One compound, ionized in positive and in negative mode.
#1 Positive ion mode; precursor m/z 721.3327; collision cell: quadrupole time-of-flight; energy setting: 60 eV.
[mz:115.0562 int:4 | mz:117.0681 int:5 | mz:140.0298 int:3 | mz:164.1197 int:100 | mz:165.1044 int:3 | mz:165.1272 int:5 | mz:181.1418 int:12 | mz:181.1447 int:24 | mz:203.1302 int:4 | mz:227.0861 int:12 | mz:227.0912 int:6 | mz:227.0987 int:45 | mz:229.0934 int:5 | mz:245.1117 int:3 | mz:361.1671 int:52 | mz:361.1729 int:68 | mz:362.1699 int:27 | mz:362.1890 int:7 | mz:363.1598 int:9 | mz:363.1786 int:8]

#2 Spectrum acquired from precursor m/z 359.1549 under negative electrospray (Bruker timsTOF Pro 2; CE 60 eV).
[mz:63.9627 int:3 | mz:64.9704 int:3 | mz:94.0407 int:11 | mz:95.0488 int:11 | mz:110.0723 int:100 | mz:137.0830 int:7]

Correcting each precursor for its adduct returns 360.1627 from 721.3327 as [2M+H]+, 360.1622 from 359.1549 as [M-H]-.
Molecular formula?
C18H24N4O2S
What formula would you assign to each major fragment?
from the [M-H]- precursor, 137.0830 C6H9N4-; 110.0723 C5H8N3-; 94.0407 C4H4N3-; 64.9704 HO2S-; 63.9627 O2S-
Which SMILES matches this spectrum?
CC(C)c1nc2n(n1)CCCC2NS(=O)(=O)C1Cc2ccccc2C1
